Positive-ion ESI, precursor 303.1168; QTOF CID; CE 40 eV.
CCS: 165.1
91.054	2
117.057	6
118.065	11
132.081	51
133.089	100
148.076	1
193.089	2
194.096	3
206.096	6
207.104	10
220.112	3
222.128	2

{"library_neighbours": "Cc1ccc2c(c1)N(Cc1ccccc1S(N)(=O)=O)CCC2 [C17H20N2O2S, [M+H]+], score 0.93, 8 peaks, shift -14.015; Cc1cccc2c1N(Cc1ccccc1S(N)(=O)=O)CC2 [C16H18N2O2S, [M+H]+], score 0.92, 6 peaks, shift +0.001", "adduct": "[M+H]+", "candidate_formulas": "C11H21F2O5P (+0.2 ppm), C13H19FN2O3S (-1.7 ppm), C16H18N2O2S (+2.1 ppm), C8H22N4O4S2 (+4.2 ppm), C16H15FN2O3 (+9.4 ppm); 49 CHNOPSFCl formulas within 10 ppm", "formula": "C16H18N2O2S", "name": "2-[(4-methyl-2,3-dihydro-1H-indol-1-yl)methyl]benzene-1-sulfonamide", "smiles": "c1ccc2c(c1C)CCN2Cc1ccccc1S(N)(=O)=O"}
